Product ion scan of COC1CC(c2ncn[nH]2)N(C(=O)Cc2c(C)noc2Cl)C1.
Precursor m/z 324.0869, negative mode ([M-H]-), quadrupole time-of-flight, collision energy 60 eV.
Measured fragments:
{"peak_mz": [68.0268, 90.0350, 91.0302, 93.0219, 105.0461, 108.0574, 133.0520, 135.0681, 161.0465, 167.0939, 176.0314],
 "rel": [9, 7, 9, 74, 7, 23, 100, 83, 12, 36, 7]}
